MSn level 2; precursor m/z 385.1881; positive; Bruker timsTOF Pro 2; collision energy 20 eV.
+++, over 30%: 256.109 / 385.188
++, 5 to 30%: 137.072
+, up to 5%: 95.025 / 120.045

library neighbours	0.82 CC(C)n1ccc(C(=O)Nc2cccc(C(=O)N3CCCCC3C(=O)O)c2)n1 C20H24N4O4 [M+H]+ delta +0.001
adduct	[M+H]+
formula	C20H24N4O4
smiles	CC(C)n1ccc(C(=O)Nc2ccc(C(=O)N3CCC(C(=O)O)CC3)cc2)n1
